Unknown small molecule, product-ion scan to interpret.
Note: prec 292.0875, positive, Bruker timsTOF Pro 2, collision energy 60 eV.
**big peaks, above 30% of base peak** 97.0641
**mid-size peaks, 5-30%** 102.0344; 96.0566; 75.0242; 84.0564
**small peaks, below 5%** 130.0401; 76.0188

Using [M+H]+, the arithmetic 292.0875 - 1.0073 gives 291.0802 Da for M.
Elemental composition C12H13N5O2S (+4.2 ppm, RDBE 9), picked from 45 formulas within 10 ppm.
Fragment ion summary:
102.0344 C7H4N+, loss of C5H10N4O2S
96.0566 C4H6N3+, loss of C8H8N2O2S
84.0564 C3H6N3+, loss of C9H8N2O2S
75.0242 C6H3+, loss of C6H11N5O2S
Which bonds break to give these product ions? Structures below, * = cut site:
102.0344 *c1cccc(C#N)c1
96.0566 *Cc1nc(C)n[nH]1
84.0564 *c1nc(C)n[nH]1
75.0242 *c1cccc(*)c1
Match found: C12H13N5O2S / c1(C#N)cccc(S(=O)(=O)N(C)Cc2nc(C)n[nH]2)c1
